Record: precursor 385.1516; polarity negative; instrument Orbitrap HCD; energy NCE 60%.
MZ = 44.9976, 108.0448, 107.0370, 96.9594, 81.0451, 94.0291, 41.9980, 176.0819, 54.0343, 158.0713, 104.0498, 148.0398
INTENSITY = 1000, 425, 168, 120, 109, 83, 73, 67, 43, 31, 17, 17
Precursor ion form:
[M+HCOO]-
Which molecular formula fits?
C18H20N4O3
Peak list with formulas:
108.0448 C6H6NO-, 81.0451 C4H5N2-, 41.9980 CNO-
Which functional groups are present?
urea, benzene ring, furan, pyrazole
Structure, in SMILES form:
CCOc1ccccc1NC(=O)NCc1ccc(-c2ccnn2C)o1
